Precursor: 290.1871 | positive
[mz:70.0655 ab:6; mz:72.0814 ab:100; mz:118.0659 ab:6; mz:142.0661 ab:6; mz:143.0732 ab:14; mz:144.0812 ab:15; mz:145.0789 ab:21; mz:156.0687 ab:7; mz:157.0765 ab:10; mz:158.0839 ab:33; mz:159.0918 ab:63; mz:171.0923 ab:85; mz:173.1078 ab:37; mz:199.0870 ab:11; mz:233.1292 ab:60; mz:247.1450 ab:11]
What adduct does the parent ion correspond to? [M+H]+
Molecule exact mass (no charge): 289.1790
Formula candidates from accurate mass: C9H23N9S (+0.4 ppm), C13H24FN3O3 (-1.2 ppm), C16H23N3O2 (+2.8 ppm), C13H27N3O2S (-8.9 ppm); 10 CHNOPSFCl formulas within 10 ppm
Which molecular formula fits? C16H23N3O2
What's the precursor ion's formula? C16H24N3O2+
Predicted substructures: amide, tertiary amine, benzene ring, indole
Translate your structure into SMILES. CCOCC(=O)Nc1ccc2ccn(CCN(C)C)c2c1
MS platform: Bruker timsTOF Pro 2
Energy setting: 40 eV
CCS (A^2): 168.4
